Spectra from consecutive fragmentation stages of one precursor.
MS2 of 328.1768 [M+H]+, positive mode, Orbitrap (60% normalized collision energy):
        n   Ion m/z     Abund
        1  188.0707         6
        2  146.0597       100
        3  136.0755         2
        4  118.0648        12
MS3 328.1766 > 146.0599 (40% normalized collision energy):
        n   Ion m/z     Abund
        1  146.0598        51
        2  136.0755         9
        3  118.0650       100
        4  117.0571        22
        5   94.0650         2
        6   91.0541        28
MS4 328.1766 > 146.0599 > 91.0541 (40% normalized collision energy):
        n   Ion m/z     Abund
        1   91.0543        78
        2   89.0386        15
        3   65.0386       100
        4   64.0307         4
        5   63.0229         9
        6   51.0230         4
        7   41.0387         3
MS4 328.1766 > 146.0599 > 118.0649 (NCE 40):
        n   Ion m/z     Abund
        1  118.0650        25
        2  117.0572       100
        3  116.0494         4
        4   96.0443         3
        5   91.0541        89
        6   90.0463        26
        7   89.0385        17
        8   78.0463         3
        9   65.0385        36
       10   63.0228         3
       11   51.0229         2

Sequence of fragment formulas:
C17H22N5O2+ -(C8H14N4O)-> C9H8NO+ -(C2HNO)-> C7H7+
C17H22N5O2+ -(C8H14N4O)-> C9H8NO+ -(CO)-> C8H8N+
{"formula": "C17H21N5O2", "smiles": "CCc1nc(C(C)NC(=O)c2ccc3c(c2)CCN3C(C)=O)n[nH]1"}
